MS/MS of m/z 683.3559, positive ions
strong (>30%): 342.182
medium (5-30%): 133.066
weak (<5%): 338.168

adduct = [2M+H]+
formula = C19H23N3O3
precursor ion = C38H47N6O6+
name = 2,6-dimethyl-N-[(3R)-1-(3-methyl-1,2-oxazole-5-carbonyl)piperidin-3-yl]benzamide
smiles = Cc1cc(C(=O)N2CCCC(NC(=O)c3c(C)cccc3C)C2)on1
instrument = Bruker timsTOF Pro 2
collision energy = 20 eV
ccs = 254.6
